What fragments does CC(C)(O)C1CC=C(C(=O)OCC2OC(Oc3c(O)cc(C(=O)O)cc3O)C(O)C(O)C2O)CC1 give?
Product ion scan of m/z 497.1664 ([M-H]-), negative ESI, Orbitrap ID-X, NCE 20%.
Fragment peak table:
{"peakList": [[497.164, 100, "C23H29O12-"], [169.014, 11, "C7H5O5-"], [151.003, 2, "C7H3O4-"]]}
